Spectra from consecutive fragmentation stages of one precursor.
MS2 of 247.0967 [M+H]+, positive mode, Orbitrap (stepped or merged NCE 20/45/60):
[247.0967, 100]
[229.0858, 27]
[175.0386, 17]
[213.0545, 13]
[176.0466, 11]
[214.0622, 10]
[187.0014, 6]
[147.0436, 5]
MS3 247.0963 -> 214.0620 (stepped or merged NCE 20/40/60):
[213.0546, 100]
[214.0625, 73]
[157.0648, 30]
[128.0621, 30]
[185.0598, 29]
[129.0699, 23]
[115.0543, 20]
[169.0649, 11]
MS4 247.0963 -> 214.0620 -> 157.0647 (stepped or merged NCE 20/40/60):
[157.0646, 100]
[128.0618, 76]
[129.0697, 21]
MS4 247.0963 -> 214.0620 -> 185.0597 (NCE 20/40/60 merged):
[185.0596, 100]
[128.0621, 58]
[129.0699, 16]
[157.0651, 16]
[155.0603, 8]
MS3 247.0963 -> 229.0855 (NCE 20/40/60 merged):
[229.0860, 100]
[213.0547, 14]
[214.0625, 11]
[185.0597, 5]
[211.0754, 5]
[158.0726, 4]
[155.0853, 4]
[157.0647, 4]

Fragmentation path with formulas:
C14H15O4+ -(CH5O)-> C13H10O3+ -(C2HO2)-> C11H9O+
C14H15O4+ -(CH5O)-> C13H10O3+ -(CHO)-> C12H9O2+
C14H15O4+ -(H2O)-> C14H13O3+
FORMULA: C14H14O4
CLASS: Phenylpropanoids and polyketides > Coumarins and derivatives > Pyranocoumarins
NAME: Decursinol, (-)-
SMILES: CC1(C)Oc2cc3oc(=O)ccc3cc2CC1O
REPORTED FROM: Angelica gigas, Phlojodicarpus villosus
